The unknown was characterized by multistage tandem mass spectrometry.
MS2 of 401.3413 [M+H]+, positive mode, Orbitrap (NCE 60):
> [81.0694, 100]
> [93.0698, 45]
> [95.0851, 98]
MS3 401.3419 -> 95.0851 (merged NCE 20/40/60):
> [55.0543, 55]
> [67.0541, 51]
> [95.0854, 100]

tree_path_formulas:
C27H45O2+ -(C20H34O2)-> C7H11+
Chemical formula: C27H44O2. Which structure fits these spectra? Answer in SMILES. CC(C)CCCC(C)C1CCC2C3C(=O)C=C4CC(O)CCC4(C)C3CCC12C. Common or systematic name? 7-Ketocholesterol.
